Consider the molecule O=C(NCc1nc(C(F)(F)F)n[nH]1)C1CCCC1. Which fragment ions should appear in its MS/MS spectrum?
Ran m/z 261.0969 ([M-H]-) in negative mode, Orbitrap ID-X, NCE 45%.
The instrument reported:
# high (>30%)
112.076 [C6H10NO-]; 136.012 [C3HF3N3-]; 165.039 [C4H4F3N4-]; 261.096 [C10H12F3N4O-]
# mid (5-30%)
41.014; 41.998 [CNO-]; 120.006; 149.020; 166.023
